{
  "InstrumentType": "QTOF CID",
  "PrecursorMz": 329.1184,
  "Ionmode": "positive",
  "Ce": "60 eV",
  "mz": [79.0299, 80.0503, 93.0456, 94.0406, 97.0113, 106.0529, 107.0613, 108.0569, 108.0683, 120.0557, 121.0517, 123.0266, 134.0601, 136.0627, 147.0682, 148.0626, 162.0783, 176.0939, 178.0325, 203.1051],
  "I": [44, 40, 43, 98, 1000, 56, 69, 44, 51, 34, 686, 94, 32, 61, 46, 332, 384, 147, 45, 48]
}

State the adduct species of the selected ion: [M+H]+
What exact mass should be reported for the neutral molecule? 328.1106
m/z 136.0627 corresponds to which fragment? C5H6N5+
What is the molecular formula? C15H16N6OS
Degree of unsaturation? 11
Which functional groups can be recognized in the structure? amide, aniline nitrogen, piperazine, thiophene
Compound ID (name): 2-(thiophen-2-yl)-1-(4-{[1,2,4]triazolo[4,3-b]pyridazin-6-yl}piperazin-1-yl)ethan-1-one
Enter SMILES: O=C(Cc1cccs1)N1CCN(c2ccc3nncn3n2)CC1
